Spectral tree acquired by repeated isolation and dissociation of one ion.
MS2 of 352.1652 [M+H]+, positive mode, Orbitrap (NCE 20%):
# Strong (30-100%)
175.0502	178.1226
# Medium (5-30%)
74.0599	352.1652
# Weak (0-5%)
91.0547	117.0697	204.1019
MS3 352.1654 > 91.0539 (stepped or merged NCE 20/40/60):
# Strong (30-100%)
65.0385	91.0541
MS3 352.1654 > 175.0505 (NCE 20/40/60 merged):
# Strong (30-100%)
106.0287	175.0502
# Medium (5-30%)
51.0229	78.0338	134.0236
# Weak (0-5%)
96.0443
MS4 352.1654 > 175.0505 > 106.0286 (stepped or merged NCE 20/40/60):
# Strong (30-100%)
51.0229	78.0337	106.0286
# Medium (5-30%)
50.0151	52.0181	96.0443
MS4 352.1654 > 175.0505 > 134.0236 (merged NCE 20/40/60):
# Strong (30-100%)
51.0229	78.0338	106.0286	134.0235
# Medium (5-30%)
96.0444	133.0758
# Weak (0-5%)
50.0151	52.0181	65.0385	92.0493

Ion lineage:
C20H22N3O3+ -(C13H15N3O3)-> C7H7+
C20H22N3O3+ -(C11H15NO)-> C9H7N2O2+ -(C3H3NO)-> C6H4NO+
C20H22N3O3+ -(C11H15NO)-> C9H7N2O2+ -(C2H3N)-> C7H4NO2+
- Molecular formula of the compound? C20H21N3O3
- Enter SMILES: Cc1nc2cc(NC(=O)N3CCOC(Cc4ccccc4)C3)ccc2o1
